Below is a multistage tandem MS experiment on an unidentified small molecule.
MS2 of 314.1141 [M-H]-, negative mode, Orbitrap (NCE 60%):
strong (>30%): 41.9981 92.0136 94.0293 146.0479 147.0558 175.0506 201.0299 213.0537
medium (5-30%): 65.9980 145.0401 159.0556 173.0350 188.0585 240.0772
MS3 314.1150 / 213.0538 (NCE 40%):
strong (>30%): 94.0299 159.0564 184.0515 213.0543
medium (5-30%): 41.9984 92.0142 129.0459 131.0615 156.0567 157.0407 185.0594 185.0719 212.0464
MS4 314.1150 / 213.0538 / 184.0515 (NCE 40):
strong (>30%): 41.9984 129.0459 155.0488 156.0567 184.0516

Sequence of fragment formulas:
C16H16N3O4-, minus C5H9O2 gives C11H7N3O2-, minus CHO gives C10H6N3O-
{"formula": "C16H17N3O4", "smiles": "Cc1nc(-c2ccco2)[nH]c(=O)c1C(=O)N1CCC2CC2(O)C1"}
